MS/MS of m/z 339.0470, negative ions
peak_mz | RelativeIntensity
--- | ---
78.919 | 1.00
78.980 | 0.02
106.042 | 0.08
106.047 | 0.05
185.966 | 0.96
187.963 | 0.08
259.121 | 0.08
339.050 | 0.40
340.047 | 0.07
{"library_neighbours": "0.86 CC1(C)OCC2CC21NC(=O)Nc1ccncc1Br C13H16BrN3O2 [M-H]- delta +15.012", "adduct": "[M-H]-", "neutral_mass": "340.0535", "formula": "C13H17BrN4O2", "fragments": "259.121 C13H15N4O2-, 106.042 C5H4N3-, 78.919 Br-", "diagnostic_ions": "78.919 = bromide", "smiles": "O=C(NCc1ncc(Br)cn1)NC1CC12CCOCC2", "instrument": "Bruker timsTOF Pro 2", "collision_energy": "20/40/60 eV combined", "ccs": "167.6"}
